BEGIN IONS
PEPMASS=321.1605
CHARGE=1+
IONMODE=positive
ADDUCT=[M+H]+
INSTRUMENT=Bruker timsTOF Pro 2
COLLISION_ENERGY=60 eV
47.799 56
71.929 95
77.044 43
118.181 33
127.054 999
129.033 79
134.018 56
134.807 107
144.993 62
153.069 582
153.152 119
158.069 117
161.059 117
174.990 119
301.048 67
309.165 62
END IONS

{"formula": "C20H20N2O2", "smiles": "CC(NC(=O)c1coc(CC2CC2)n1)c1cccc2ccccc12"}
